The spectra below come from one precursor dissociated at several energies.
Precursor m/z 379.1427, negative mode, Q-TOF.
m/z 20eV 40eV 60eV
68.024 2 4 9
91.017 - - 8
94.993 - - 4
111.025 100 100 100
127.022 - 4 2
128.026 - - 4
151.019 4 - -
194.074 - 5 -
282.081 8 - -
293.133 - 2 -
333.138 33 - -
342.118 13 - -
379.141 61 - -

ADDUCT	[M+HCOO]-
FRAGMENTS	333.138 C16H18FN4O3-, 111.025 C6H4FO-
FORMULA	C16H19FN4O3
SMILES	C1CN(C(=O)COc2cccc(F)c2)CC(O)(Cn2ccnn2)C1
